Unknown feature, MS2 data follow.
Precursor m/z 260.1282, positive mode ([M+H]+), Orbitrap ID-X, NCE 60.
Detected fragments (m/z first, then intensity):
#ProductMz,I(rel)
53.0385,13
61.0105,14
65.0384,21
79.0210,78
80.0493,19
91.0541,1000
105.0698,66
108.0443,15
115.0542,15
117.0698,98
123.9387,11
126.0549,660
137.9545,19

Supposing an [M+H]+ ion, M works out to 260.1282 - 1.0073 = 259.1209 Da.
5 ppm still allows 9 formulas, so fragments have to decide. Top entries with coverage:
C15H17NO3 +0.3 ppm, 94%
C13H19F2NS +1.1 ppm, 61%
C8H17N7OS -2.3 ppm, 60%
C12H18FNO4 -4.1 ppm, 88%
C9H18N5O2P +4.3 ppm, 93%
The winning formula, C15H17NO3, shows a +0.3 ppm deviation and RDBE 8.
Diagnostic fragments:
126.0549 C6H8NO2+, loss of C9H10O
117.0698 C9H9+, loss of C6H9NO3
105.0698 C8H9+, loss of C7H9NO3
91.0541 C7H7+, loss of C8H11NO3; benzyl/tropylium
Our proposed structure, Cc1c(O)c(=O)ccn1C(CO)Cc1ccccc1, matches the formula C15H17NO3.
